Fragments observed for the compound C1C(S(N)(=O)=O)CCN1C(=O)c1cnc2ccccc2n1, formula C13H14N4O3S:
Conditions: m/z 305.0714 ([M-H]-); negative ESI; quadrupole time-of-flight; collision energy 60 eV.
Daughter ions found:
5 to 30%: 61.9709 [NOS-] 63.9625 [O2S-] 78.9736 [HNO2S-] 102.0350. over 30%: 79.9816 [H2NO2S-].
